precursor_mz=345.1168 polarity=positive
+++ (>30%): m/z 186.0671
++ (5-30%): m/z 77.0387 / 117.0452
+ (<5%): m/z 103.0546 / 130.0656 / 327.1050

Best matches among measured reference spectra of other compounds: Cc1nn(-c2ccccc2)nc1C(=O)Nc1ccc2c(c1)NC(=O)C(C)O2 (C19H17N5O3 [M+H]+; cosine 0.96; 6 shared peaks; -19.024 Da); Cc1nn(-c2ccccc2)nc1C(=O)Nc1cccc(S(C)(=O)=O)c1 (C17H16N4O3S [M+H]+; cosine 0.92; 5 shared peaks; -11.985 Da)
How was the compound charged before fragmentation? [M+H]+
Anyone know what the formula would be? C17H14F2N4O2
Characteristic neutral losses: H2O (water) to 327.1050
What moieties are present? amide; benzene ring
Write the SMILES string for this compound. Cc1nn(-c2ccccc2)nc1C(=O)Nc1ccc(OC(F)F)cc1
MS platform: Bruker timsTOF Pro 2
Which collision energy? 40 eV
CCS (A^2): 183.7
